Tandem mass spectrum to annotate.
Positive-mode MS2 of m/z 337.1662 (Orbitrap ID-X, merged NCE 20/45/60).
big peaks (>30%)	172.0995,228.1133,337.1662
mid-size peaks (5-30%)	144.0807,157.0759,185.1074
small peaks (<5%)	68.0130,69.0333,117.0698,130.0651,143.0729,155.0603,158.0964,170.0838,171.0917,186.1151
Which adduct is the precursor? [M+H]+
Exact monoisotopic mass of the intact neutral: 336.1586
Any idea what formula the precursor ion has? C19H21N4O2+
Product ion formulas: 228.1133 C13H14N3O+, 185.1074 C12H13N2+, 172.0995 C11H12N2+, 171.0917 C11H11N2+, 157.0759 C10H9N2+
Formula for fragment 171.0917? C11H11N2+
Determine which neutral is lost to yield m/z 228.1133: C6H7NO
Formula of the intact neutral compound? C19H20N4O2
Q: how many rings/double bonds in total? 12
Groups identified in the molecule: amide; benzene ring; pyrazole
Translate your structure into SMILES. Cn1nccc1-c1ccc(CCNC(=O)c2cc(C3CC3)on2)cc1
